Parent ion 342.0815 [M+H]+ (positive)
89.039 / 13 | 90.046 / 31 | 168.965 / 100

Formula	C14H20BrN3O2
Smiles	CC(C)CN(Cc1ccccc1Br)C(=O)CNC(N)=O
Instrument	Bruker timsTOF Pro 2
Collision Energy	60 eV
Ccs	169.6
